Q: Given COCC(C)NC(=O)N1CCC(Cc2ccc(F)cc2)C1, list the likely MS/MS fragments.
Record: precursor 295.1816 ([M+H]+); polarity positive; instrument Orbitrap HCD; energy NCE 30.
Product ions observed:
**TALL (over 30%)** 109.045	163.092	206.098
**MEDIUM (5 to 30%)** 135.061	161.076	180.119	263.156
**SHORT (up to 5%)** 86.060	141.066	178.103
